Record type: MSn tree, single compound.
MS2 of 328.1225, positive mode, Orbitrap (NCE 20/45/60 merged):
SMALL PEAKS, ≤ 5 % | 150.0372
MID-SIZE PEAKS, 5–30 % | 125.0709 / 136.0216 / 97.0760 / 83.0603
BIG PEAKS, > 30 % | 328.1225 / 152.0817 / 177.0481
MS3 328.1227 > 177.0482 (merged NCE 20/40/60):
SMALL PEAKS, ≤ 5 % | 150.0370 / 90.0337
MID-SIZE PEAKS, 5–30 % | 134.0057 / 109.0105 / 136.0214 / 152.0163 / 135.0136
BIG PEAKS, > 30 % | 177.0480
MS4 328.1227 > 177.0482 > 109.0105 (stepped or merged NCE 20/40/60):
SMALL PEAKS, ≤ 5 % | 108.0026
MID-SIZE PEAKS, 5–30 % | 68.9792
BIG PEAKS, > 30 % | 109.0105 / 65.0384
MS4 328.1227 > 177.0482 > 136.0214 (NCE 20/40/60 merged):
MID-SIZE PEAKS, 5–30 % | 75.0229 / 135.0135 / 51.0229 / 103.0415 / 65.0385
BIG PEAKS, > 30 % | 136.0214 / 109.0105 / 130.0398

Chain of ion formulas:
C16H18N5OS+ -(C7H9N3O)-> C9H9N2S+ -(C2H3N)-> C7H6NS+
Adduct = [M+H]+
Formula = C16H17N5OS
Smiles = COc1nccnc1N1CCN(c2nsc3ccccc23)CC1
Name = 3-[4-(3-methoxypyrazin-2-yl)piperazin-1-yl]-1,2-benzothiazole
